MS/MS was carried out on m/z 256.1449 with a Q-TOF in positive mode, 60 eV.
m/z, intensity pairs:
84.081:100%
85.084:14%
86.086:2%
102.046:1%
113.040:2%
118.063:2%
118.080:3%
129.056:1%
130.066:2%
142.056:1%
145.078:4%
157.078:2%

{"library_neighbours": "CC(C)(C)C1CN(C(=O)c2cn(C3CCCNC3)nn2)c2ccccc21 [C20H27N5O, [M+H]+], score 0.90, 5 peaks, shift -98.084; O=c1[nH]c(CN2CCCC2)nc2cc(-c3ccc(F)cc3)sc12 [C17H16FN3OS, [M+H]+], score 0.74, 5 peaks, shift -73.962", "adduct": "[M+H]+", "formula": "C15H17N3O", "smiles": "N(C(=O)CN1CCCC1)c1cnc2ccccc2c1", "name": "2-(pyrrolidin-1-yl)-N-(quinolin-3-yl)acetamide"}
